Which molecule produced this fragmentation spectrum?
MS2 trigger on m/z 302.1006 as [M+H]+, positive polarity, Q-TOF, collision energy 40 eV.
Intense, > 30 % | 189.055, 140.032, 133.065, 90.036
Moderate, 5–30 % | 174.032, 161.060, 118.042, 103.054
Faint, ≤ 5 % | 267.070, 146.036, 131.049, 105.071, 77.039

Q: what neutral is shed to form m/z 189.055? C3H6F3N
Formula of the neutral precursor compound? C14H14F3NO3
Ring/double-bond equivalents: 7
Identify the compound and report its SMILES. COc1cccc2c(C)c(C(=O)N(C)CC(F)(F)F)oc12
